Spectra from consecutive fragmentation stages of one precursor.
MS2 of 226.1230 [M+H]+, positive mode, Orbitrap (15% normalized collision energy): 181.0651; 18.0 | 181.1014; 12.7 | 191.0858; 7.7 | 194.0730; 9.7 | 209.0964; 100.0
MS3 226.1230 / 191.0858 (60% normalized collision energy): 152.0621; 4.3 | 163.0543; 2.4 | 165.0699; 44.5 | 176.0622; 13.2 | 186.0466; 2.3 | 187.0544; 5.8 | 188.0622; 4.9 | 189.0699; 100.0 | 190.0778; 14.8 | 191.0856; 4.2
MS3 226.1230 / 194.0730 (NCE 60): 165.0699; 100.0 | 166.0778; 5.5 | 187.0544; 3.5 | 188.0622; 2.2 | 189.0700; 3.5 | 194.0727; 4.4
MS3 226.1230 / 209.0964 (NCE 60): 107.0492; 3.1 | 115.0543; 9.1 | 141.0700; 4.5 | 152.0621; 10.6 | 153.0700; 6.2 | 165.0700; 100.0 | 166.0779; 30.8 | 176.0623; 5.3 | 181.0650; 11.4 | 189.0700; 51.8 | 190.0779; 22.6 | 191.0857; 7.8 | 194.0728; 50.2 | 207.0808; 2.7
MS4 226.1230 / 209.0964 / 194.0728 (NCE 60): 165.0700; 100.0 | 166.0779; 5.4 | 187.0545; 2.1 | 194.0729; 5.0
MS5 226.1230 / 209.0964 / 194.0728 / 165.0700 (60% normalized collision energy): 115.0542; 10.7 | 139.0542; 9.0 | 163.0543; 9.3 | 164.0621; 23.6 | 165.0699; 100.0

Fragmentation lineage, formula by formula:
C15H16NO+, minus H5NO gives C15H11+
C15H16NO+, minus CH6N gives C14H10O+
C15H16NO+, minus H3N gives C15H13O+, minus CH3 gives C14H10O+, minus CHO gives C13H9+
Composition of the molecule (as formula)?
C15H15NO
Give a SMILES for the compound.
NC1CC1c1ccc(-c2cccc(O)c2)cc1
Known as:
OG-L002
